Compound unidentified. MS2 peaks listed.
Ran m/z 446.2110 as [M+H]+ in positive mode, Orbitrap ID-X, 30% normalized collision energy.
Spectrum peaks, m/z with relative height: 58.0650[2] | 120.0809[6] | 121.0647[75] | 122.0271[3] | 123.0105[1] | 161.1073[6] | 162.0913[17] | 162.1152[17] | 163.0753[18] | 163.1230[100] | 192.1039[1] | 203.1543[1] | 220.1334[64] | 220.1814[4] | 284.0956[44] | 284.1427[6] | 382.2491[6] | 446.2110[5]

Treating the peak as [M+H]+ leaves a neutral of 446.2110 - 1.0073 = 445.2037 Da.
Accurate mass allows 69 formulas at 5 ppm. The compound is C23H31N3O4S (+0.4 ppm, 10 rings plus double bonds).
Going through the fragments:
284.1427 C13H22N3O2S+, loss of C10H10O2
284.0956 C13H18NO4S+, loss of C10H14N2
220.1334 C13H18NO2+, loss of C10H14N2O2S
163.1230 C10H15N2+, loss of C13H17NO4S
163.0753 C10H11O2+, loss of C13H21N3O2S
162.1152 C10H14N2+, loss of C13H18NO4S
162.0913 C10H12NO+, loss of C13H20N2O3S
161.1073 C10H13N2+, loss of C13H19NO4S
121.0647 C8H9O+, loss of C15H23N3O3S; methoxybenzyl
Substructure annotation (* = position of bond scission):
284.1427 *NCCCS(=O)(=O)N1CCN(c2ccccc2)CC1
284.0956 *S(=O)(=O)CCCNC(=O)CCc1ccc(OC)cc1
220.1334 *CCCNC(=O)CCc1ccc(OC)cc1
163.1230 *N1CCN(c2ccccc2)CC1
Structure: COc1ccc(CCC(=O)NCCCS(=O)(=O)N2CCN(c3ccccc3)CC2)cc1 (C23H31N3O4S).
